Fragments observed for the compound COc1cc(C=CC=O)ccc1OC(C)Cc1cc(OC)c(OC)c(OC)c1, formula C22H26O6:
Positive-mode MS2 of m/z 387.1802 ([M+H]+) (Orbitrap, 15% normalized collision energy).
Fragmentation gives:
139.0754;32[C8H11O2+] 179.0706;104[C10H11O3+] 209.0811;113[C11H13O4+] 209.1176;1000[C12H17O3+] 223.1160;657 249.1126;24 287.1286;36[C17H19O4+]
